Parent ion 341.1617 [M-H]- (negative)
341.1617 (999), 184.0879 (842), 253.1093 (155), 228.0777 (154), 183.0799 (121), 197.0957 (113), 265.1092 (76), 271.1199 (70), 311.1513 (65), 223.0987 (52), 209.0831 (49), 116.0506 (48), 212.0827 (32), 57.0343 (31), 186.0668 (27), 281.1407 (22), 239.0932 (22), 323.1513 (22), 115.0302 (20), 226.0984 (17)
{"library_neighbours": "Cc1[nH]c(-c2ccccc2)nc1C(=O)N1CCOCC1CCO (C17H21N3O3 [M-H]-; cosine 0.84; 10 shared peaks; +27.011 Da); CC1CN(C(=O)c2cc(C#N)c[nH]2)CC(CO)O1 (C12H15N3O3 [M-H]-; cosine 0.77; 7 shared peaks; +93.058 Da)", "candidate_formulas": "C18H22N4O3 (-0.6 ppm), C18H30O2S2 (+0.7 ppm), C11H22N10OS (-2.6 ppm), C13H22F4N4O2 (+3.2 ppm), C15H28F2O4S (+3.9 ppm); 24 CHNOPSFCl formulas within 5 ppm", "formula": "C18H22N4O3", "smiles": "C1(c2nc(-c3ccc(C(=O)N4CCOCC4CCO)cc3)n[nH]2)CC1", "instrument": "Orbitrap ID-X, MSn scans merged into one pseudo-MS2", "collision_energy": "stepped or merged NCE 20/40/45/60"}
